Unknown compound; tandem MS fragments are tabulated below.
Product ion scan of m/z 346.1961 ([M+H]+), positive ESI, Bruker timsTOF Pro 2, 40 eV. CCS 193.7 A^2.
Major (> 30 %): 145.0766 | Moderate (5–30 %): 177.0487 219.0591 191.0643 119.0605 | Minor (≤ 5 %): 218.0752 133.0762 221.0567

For [M+H]+ the neutral molecule weighs 346.1961 - 1.0073 = 345.1888.
35 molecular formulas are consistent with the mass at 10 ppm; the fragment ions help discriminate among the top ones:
C19H27N3OS +3.9 ppm, 99%
C17H29FNO3P +5.5 ppm, 99%
C12H24FN9S +8.4 ppm, 98%
C20H28NO2P +8.9 ppm, 99%
The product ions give C19H27N3OS and C20H28NO2P the same support; formula: C19H27N3OS (+3.9 ppm, RDBE 8).
Going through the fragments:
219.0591 C11H11N2OS+, loss of C8H17N
191.0643 C10H11N2S+, loss of C9H17NO
177.0487 C9H9N2S+, loss of C10H19NO
145.0766 C9H9N2+, loss of C10H19NOS
119.0605 C7H7N2+, loss of C12H21NOS
Substructure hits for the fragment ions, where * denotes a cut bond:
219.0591 *C(=O)CSCc1cn2cc(C)ccc2n1
191.0643 *CSCc1cn2cc(C)ccc2n1
177.0487 *SCc1cn2cc(C)ccc2n1
145.0766 *Cc1cn2cc(C)ccc2n1
Our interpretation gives N-(4,4-dimethylcyclohexyl)-2-[({6-methylimidazo[1,2-a]pyridin-2-yl}methyl)sulfanyl]acetamide (C19H27N3OS): Cc1ccc2nc(CSCC(=O)NC3CCC(C)(C)CC3)cn2c1
